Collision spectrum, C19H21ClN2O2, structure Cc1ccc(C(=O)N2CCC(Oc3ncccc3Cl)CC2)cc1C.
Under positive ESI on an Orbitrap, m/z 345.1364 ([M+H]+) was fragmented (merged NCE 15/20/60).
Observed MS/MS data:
133.0645 = 100 C9H9O+ / 216.1382 = 81 C14H18NO+ / 105.0695 = 8 C8H9+ / 345.1360 = 6 C19H22ClN2O2+ / 123.0800 = 5 / 67.0538 = 3 C5H7+ / 130.0051 = 3 C5H5ClNO+
